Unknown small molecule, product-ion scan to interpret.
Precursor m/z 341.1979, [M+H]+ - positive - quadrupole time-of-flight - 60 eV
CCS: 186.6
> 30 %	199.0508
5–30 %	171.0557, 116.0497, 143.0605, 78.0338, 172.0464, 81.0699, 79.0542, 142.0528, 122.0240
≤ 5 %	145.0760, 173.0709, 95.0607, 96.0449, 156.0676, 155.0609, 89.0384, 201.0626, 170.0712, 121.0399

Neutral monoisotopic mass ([M+H]+): 341.1979 - 1.0073 = 340.1906 Da
39 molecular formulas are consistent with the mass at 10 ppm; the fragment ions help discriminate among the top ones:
C12H24N10S 0.0 ppm, 75%
C19H24N4O2 +2.1 ppm, 95%
C9H22F2N10O2 +3.2 ppm, 64%
Alternative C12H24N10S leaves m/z 122.0240 unexplained; C19H24N4O2 annotates it as C6H4NO2+.
Top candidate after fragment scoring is C19H24N4O2 at +2.1 ppm with RDBE 10.
Taking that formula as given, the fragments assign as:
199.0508 C11H7N2O2+, loss of C8H18N2
171.0557 C10H7N2O+, loss of C9H18N2O
145.0760 C9H9N2+, loss of C10H16N2O2
143.0605 C9H7N2+, loss of C10H18N2O2
142.0528 C9H6N2+, loss of C10H19N2O2
122.0240 C6H4NO2+, loss of C13H21N3
81.0699 C6H9+, loss of C13H16N4O2
79.0542 C6H7+, loss of C13H18N4O2
78.0338 C5H4N+, loss of C14H21N3O2
Candidate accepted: CN(C)C1(CNC(=O)c2cccnc2Oc2cccnc2)CCCC1, C19H24N4O2.
